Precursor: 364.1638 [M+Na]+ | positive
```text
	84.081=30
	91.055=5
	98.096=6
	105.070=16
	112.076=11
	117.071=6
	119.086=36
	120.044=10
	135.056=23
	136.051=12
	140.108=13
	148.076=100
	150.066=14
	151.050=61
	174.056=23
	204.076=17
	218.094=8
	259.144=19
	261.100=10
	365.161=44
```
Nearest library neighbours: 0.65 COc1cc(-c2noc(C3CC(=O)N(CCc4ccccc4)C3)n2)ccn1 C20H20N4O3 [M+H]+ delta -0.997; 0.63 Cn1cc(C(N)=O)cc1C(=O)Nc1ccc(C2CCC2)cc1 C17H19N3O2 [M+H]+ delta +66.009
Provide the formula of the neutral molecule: C19H23N3O3
Do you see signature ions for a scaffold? 84.081 = tetrahydropyridinium (piperidine type)
Canonical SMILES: Cc1cc(CN2CC(C(=O)N3CCCCC3)Oc3ccccc32)no1
Title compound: 4-[(5-methyl-1,2-oxazol-3-yl)methyl]-2-(piperidine-1-carbonyl)-3,4-dihydro-2H-1,4-benzoxazine
MS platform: Bruker timsTOF Pro 2
CE: 40 eV
CCS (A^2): 184.0
